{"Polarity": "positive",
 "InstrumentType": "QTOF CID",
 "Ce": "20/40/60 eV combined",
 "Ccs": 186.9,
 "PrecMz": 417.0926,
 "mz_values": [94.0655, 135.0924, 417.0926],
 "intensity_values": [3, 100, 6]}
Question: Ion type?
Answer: [M+H]+
Question: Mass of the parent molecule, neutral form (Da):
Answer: 416.0848
Question: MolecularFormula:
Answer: C19H21BrN4O2
Question: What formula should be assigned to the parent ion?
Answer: C19H22BrN4O2+
Question: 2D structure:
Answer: Cn1ncc2c1CCCC2NC(=O)C1CC(=O)N(c2ccccc2Br)C1
Question: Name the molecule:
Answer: 1-(2-bromophenyl)-N-(1-methyl-4,5,6,7-tetrahydro-1H-indazol-4-yl)-5-oxopyrrolidine-3-carboxamide
